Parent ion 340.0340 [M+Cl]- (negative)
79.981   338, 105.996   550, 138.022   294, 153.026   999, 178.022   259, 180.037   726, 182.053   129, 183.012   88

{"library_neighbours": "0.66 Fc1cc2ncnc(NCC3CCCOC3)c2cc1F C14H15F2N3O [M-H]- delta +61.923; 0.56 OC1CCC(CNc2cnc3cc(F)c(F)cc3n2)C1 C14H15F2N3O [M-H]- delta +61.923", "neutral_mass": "305.0646", "formula": "C11H13F2N3O3S", "fragments": "138.022 C3H8NO3S-, 105.996 C2H4NO2S-, 79.981 H2NO2S-", "smiles": "COCCS(=O)(=O)NCc1nc2c(F)c(F)ccc2[nH]1", "instrument": "Orbitrap ID-X", "collision_energy": "60% (normalized)"}
